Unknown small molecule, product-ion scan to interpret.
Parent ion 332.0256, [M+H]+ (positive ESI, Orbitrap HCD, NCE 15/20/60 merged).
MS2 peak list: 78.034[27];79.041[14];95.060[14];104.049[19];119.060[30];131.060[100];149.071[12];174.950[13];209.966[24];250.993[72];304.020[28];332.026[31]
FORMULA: C12H10BrN7
SMILES: Brc1cnc(NCc2cn(-c3ccncc3)nn2)nc1
